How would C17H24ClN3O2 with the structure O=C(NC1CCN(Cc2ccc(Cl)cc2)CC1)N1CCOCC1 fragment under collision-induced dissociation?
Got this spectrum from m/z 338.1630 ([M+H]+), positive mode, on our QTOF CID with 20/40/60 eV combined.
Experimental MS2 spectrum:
-----
89.0393 <43> C7H5+
99.0003 <21>
114.0557 <31> C5H8NO2+
125.0158 <999> C7H6Cl+
208.0895 <58> C12H15ClN+
251.0954 <312> C13H16ClN2O+
338.1639 <438> C17H25ClN3O2+
-----
